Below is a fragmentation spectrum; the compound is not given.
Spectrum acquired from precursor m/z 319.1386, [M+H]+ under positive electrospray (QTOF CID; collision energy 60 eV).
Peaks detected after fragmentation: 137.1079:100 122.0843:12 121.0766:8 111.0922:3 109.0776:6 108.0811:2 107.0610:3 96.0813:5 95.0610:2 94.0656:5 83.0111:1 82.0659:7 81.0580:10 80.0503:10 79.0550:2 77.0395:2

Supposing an [M+H]+ ion, M works out to 319.1386 - 1.0073 = 318.1313 Da.
Considering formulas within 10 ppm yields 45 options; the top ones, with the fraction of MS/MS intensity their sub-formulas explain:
C13H17F3N4O2 +3.0 ppm, 100%
C11H14N10O2 +3.8 ppm, 100%
C15H18N4O4 -4.7 ppm, 100%
Spectrum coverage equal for C13H17F3N4O2 and C11H14N10O2. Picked C13H17F3N4O2, +3.0 ppm, RDBE 6.
Identify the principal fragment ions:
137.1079 C8H13N2+, loss of C5H5F3N2O2
122.0843 C7H10N2+, loss of C6H8F3N2O2
111.0922 C6H11N2+, loss of C7H7F3N2O2
94.0656 C6H8N+, loss of C7H10F3N3O2
Parts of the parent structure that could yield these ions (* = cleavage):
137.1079 *C(C)c1c(C)nn(C)c1C
111.0922 *c1c(C)nn(C)c1C
Candidate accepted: Cc1nn(C)c(C)c1C(C)c1nc(COCC(F)(F)F)no1, C13H17F3N4O2.
